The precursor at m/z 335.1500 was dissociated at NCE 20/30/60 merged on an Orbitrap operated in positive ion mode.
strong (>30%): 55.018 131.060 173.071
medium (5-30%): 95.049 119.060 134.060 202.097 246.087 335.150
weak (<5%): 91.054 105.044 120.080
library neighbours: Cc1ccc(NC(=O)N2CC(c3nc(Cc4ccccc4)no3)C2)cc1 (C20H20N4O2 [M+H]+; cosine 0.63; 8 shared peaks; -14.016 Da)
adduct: [M+H]+
formula: C19H18N4O2
fragments: 173.071 C10H9N2O+; 131.060 C8H7N2+; 55.018 C3H3O+
smiles: Cc1ccccc1NC(=O)N1CC(c2nc(-c3ccccc3)no2)C1
